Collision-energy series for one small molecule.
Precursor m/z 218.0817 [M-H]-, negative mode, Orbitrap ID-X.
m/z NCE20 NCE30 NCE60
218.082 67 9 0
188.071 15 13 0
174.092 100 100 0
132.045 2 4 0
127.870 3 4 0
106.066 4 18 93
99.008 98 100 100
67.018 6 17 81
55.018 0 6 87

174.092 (C11H12NO-) dominates at low energy and 99.008 (C4H3O3-) at high energy.
Formula	C12H13NO3
Smiles	Cc1ccccc1N1CC(C(=O)O)CC1=O
